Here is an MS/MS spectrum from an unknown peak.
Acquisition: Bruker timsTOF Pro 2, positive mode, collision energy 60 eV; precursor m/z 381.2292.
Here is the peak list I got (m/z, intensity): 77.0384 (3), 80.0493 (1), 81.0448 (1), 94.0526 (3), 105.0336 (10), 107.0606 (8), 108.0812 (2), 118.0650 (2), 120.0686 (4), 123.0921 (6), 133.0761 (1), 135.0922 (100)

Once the [M+H]+ adduct is accounted for, M = 381.2292 - 1.0073 = 380.2219 Da.
Candidates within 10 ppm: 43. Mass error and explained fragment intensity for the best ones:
C19H29FN4O3 -1.2 ppm, 100%
C22H28N4O2 +1.8 ppm, 100%
C20H33N2O3P -2.5 ppm, 100%
C21H33ClN2O2 -3.0 ppm, 100%
C15H25FN10O +5.9 ppm, 100%
Parsimony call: C22H28N4O2 (+1.8 ppm, RDBE 11) beats C19H29FN4O3, which covers the fragments equally but needs more heteroatom kinds.
Working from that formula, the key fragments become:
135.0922 C8H11N2+, loss of C14H18N2O2
123.0921 C7H11N2+, loss of C15H18N2O2
120.0686 C7H8N2+, loss of C15H21N2O2
107.0606 C6H7N2+, loss of C16H22N2O2
105.0336 C7H5O+, loss of C15H24N4O; benzoyl
94.0526 C5H6N2+, loss of C17H23N2O2
Substructures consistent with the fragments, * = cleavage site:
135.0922 *Cc1cnc2n1CCCC2
123.0921 *c1cnc2n1CCCC2
120.0686 *c1cnc2n1CCCC2
105.0336 *C(=O)c1ccccc1
It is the C22H28N4O2 compound drawn as CC1(C(=O)NCc2cnc3n2CCCC3)CCCN(C(=O)c2ccccc2)C1.
